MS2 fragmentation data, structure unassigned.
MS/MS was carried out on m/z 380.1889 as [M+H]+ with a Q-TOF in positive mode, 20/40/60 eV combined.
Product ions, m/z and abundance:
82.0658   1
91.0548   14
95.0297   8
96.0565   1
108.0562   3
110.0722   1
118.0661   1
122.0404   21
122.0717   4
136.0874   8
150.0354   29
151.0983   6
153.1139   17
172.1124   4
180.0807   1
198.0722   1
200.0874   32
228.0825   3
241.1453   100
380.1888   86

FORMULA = C21H22FN5O
SMILES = O=C(Nc1ccc(F)cc1)C(c1ccccc1)N1CCC(c2nnc[nH]2)CC1
